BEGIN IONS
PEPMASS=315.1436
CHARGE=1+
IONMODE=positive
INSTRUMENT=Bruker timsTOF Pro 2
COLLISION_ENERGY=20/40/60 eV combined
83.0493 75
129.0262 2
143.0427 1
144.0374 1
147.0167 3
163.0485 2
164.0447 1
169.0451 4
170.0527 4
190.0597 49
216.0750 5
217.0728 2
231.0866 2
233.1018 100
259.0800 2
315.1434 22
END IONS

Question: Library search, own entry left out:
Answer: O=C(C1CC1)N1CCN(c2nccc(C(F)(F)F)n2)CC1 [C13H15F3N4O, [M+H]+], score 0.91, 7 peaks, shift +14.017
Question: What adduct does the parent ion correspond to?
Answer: [M+H]+
Question: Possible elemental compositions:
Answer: C13H24F2O4S (0.0 ppm), C14H17F3N4O (+2.8 ppm), C14H20F2N4S (-4.3 ppm), C13H27FO3S2 (-7.1 ppm); 41 CHNOPSFCl formulas within 10 ppm
Question: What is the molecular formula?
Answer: C14H17F3N4O
Question: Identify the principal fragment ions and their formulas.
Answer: 233.1018 C9H12F3N4+; 216.0750 C9H9F3N3+; 190.0597 C7H7F3N3+; 170.0527 C7H6F2N3+; 83.0493 C5H7O+
Question: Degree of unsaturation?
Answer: 7
Question: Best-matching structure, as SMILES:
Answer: c1cc(C(F)(F)F)nc(N2CCN(C(=O)C3CC3C)CC2)n1
